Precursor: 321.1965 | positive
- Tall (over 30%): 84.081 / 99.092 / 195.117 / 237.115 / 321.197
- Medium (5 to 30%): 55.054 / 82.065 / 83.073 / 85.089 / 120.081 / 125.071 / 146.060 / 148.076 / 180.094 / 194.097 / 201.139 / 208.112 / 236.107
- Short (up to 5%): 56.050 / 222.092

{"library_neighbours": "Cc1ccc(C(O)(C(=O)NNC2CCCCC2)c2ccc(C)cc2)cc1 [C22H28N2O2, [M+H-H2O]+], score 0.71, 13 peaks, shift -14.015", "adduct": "[M+H-H2O]+", "formula": "C21H26N2O2", "precursor_ion": "C21H25N2O+", "fragments": "195.117 C15H15+, 99.092 C5H11N2+, 84.081 C5H10N+", "diagnostic_ions": "84.081 = tetrahydropyridinium (piperidine type)", "smiles": "Cc1cccc(C(O)(C(=O)NN2CCCCC2)c2cccc(C)c2)c1", "instrument": "Orbitrap ID-X", "collision_energy": "NCE 30"}
